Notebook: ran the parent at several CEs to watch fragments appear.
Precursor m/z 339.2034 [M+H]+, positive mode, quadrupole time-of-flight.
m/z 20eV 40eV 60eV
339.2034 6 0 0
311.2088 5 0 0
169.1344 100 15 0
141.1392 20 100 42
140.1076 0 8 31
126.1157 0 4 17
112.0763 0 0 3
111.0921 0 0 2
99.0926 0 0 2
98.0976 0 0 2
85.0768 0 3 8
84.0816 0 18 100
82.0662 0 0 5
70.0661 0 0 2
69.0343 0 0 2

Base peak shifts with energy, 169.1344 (C9H17N2O+) first, then 84.0816 (C5H10N+) at the top of the ramp.
Fragments: 169.1344 C9H17N2O+, 141.1392 C8H17N2+, 140.1076 C8H14NO+, 126.1157 C7H14N2+, 84.0816 C5H10N+
Formula: C16H26N4O4
Smiles: CCN1CCN(Cc2nnc(C3(OC)CCOC3)o2)C(C)(C)C1=O
